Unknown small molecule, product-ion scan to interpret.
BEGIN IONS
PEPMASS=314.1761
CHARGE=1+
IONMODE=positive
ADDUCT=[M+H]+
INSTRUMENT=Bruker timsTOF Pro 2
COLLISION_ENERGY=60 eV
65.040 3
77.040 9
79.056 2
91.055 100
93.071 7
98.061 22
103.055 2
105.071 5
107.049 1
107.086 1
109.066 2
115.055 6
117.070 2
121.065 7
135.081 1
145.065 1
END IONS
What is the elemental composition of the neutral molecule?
C19H23NO3
Please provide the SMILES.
Cc1ccc(OCCNC(=O)CCOc2cccc(C)c2)cc1
